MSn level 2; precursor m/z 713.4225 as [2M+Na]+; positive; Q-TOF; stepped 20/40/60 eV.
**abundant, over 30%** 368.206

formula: C18H27N5O2
fragments: 368.206 C18H27N5NaO2+
smiles: CN1C(=O)CCC(C(=O)NCCN2CC=CCC2)C1c1nccn1C
